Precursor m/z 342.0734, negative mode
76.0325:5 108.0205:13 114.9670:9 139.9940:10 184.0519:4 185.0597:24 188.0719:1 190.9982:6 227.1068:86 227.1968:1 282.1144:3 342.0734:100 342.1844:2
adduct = [M-H]-
candidate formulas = C22H11F2NO (-0.6 ppm), C14H15F2N3O3S (+1.3 ppm), C9H15F6N3O2S (+5.1 ppm), C14H10FN7O3 (-6.5 ppm), C9H13F4N7OS (-9.2 ppm); 92 CHNOPSFCl formulas within 10 ppm
formula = C14H15F2N3O3S
fragments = 227.1068 C13H13N3O-, 114.9670 CHF2O2S-, 108.0205 C4H2N3O-
rdbe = 8
smiles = CC(C)n1nccc1NC(=O)c1ccc(S(=O)(=O)C(F)F)cc1
instrument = Bruker timsTOF Pro 2
collision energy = stepped 20/40/60 eV
ccs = 178.1
